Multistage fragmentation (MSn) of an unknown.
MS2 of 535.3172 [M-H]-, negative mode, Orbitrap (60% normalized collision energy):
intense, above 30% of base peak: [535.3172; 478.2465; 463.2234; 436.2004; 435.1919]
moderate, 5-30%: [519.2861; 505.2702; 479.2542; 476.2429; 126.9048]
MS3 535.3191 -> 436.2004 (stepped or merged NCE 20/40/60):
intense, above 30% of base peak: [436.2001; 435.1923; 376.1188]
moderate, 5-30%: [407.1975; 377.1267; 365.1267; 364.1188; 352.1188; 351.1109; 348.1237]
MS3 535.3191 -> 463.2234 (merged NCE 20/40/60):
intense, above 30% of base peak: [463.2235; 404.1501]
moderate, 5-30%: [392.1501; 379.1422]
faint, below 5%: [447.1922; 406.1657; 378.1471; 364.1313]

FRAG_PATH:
C33H39N6O- -(C5H12)-> C28H27N6O-
{"formula": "C33H40N6O", "smiles": "CN1CCN(c2ccc3nc(-c4ccc5nc(-c6cc(C(C)(C)C)c(O)c(C(C)(C)C)c6)[nH]c5c4)[nH]c3c2)CC1"}
